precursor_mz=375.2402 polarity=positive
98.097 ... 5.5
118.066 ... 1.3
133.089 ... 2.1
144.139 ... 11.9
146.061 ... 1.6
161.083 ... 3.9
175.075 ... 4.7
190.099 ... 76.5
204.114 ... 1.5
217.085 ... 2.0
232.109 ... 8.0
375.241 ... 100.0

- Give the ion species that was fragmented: [M+H]+
- Formulas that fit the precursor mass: C20H30N4O3 (+3.0 ppm), C16H34F3N2O2P (+5.1 ppm), C19H34O7 (+6.6 ppm); 31 CHNOPSFCl formulas within 10 ppm
- Candidate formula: C20H30N4O3
- What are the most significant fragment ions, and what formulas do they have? 232.109 C12H14N3O2+, 190.099 C10H12N3O+, 144.139 C8H18NO+, 98.097 C6H12N+
- Resolved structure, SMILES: C1CC(COCC)CN(C(=O)CCc2c(C)nc3c(c2C)c(=O)[nH]n3C)C1
- Identified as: 5-{3-[3-(ethoxymethyl)piperidin-1-yl]-3-oxopropyl}-1,4,6-trimethyl-1H,2H,3H-pyrazolo[3,4-b]pyridin-3-one
- Instrument: Bruker timsTOF Pro 2
- Energy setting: 20/40/60 eV combined
- Collision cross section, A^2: 193.1
